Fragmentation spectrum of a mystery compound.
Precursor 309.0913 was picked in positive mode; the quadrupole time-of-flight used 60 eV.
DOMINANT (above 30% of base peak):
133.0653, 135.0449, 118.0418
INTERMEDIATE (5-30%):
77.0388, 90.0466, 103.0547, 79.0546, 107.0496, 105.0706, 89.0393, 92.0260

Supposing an [M+H]+ ion, M works out to 309.0913 - 1.0073 = 308.0840 Da.
Taking C14H16N2O4S from the 65 candidates at 10 ppm (+3.1 ppm error, RDBE 8).
Interpretation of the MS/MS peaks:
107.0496 C7H7O+, loss of C7H10N2O3S
90.0466 C7H6+, loss of C7H11N2O4S
89.0393 C7H5+, loss of C7H12N2O4S
79.0546 C6H7+, loss of C8H10N2O4S
77.0388 C6H5+, loss of C8H12N2O4S; phenyl
Fragment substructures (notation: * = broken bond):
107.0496 *c1ccc(OC)cc1
79.0546 *c1ccc(*)cc1
77.0388 *c1ccc(*)cc1
Structure: COc1ccc(-c2cnc(CN3CCCS3(=O)=O)o2)cc1 (C14H16N2O4S).
Positional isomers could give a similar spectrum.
